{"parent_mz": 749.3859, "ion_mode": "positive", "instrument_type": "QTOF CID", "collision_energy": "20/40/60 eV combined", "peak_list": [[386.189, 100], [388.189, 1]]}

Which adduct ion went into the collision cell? [2M+Na]+. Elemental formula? C19H29N3O2S.
